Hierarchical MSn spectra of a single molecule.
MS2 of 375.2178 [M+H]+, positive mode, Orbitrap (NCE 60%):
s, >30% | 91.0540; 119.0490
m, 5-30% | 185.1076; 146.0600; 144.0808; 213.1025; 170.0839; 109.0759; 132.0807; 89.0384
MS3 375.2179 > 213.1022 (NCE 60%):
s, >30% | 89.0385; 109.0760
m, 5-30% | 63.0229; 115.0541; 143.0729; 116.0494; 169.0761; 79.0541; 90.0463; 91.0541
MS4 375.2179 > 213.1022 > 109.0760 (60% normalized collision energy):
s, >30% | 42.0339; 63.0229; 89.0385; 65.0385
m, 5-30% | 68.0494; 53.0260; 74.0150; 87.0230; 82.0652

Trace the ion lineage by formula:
C23H27N4O+ -(C10H14N2)-> C13H13N2O+ -(C7H4O)-> C6H9N2+
Formula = C23H26N4O
Smiles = Cc1cc(C)n(Cc2cccc(C(=O)N3CC(N)C(c4ccccc4)C3)c2)n1
Name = (3S,4R)-1-{3-[(3,5-dimethyl-1H-pyrazol-1-yl)methyl]benzoyl}-4-phenylpyrrolidin-3-amine
